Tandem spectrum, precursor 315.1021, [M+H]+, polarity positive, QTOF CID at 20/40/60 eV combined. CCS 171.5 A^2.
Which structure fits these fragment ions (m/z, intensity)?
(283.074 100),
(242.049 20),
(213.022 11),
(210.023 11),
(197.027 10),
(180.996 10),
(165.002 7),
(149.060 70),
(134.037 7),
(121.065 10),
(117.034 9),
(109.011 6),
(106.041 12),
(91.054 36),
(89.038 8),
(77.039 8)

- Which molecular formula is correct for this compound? C13H18N2O5S
- Proposed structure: CNC(=O)CCNS(=O)(=O)c1cccc(C(=O)OC)c1C
- Which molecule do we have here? methyl 2-methyl-3-{[2-(methylcarbamoyl)ethyl]sulfamoyl}benzoate
